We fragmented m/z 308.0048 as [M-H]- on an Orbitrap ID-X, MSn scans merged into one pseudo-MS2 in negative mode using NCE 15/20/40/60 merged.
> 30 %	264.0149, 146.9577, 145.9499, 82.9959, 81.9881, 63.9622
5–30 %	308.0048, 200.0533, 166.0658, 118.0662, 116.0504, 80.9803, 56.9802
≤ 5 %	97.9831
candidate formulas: C9H7F3N3O4P (-1.8 ppm), C12H6F2N3O3P (+1.9 ppm), C16H8ClN3S (-2.2 ppm), C13H11NO4S2 (-2.8 ppm), C10H13Cl2N3O2S (+4.9 ppm); 31 CHNOPSFCl formulas within 5 ppm
formula: C13H11NO4S2
fragments: 264.0149 C12H10NO2S2-, 146.9577 C4H3O2S2-, 145.9499 C4H2O2S2-, 82.9959 C4H3S-, 81.9881 C4H2S-
smiles: O=C(O)c1cc(S(=O)(=O)N2CCc3ccccc32)cs1
